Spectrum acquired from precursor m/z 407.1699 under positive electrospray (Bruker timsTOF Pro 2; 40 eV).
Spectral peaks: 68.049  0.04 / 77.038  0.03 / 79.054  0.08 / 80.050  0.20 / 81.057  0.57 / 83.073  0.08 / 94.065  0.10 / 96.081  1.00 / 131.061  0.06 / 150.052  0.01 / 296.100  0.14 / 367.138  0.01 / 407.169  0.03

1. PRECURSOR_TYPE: [M+H]+
2. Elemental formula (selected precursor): C20H22F3N4O2+
3. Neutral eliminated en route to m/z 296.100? C6H9NO
4. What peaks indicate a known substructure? 77.038 = phenyl
5. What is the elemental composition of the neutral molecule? C20H21F3N4O2
6. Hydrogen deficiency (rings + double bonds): 11
7. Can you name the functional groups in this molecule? amide; tertiary amine; benzene ring; pyrrolidine; trifluoromethyl; alkyne
8. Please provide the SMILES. C#CCCN(C)CC(=O)N1CCC(c2nc(-c3ccccc3)no2)(C(F)(F)F)C1
